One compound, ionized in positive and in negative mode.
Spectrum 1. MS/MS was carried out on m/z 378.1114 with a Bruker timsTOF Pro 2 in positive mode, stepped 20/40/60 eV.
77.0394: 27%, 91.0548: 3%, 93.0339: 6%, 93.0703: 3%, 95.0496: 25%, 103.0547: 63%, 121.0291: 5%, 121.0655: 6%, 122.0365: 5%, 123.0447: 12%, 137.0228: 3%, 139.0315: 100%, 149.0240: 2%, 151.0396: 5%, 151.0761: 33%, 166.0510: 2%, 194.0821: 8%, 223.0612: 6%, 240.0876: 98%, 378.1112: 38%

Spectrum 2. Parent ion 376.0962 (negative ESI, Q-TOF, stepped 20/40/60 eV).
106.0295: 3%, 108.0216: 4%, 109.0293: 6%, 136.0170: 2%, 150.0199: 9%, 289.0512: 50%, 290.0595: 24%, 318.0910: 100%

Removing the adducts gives 377.1041 from 378.1114 as [M+H]+, 377.1035 from 376.0962 as [M-H]-.
FORMULA: C19H20ClNO5
FRAGMENTS: from the [M+H]+ precursor, 240.0876 C11H14NO5+, 151.0761 C9H11O2+, 139.0315 C8H8Cl+, 103.0547 C8H7+, 77.0394 C6H5+
SMILES: C(=O)(NC(C)c1cccc(Cl)c1)c1ccc(OCC(=O)O)c(OCC)c1
